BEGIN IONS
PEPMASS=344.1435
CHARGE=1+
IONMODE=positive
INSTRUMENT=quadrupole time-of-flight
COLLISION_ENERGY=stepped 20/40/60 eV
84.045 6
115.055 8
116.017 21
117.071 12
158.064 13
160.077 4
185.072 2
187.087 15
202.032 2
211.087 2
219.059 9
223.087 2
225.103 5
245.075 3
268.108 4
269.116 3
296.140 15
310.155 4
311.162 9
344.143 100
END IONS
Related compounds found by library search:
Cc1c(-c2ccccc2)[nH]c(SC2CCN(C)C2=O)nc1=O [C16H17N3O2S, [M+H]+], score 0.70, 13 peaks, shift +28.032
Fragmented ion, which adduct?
[M+H]+
Monoisotopic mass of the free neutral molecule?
343.1354
Which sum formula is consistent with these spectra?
C18H21N3O2S
Which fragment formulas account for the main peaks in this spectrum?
187.087 C11H11N2O+, 158.064 C7H12NOS+, 116.017 C4H6NOS+
Can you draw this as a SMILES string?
Cc1c(-c2ccccc2)[nH]c(SC2CCN(C(C)C)C2=O)nc1=O
